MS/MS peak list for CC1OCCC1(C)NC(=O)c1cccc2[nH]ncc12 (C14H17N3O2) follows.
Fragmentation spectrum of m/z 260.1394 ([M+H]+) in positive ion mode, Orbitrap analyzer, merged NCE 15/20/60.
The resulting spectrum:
abundant (over 30%): 260.1394 [C14H18N3O2+] | less abundant (5 to 30%): 43.0180 [C2H3O+] 90.0341 99.0805 [C6H11O+] 117.0452 [C7H5N2+] 119.0608 [C7H7N2+] 135.0559 145.0399 [C8H5N2O+] 145.0515 162.0663 [C8H8N3O+] | low abundance (up to 5%): 92.0497 [C6H6N+] 98.0965 [C6H12N+]
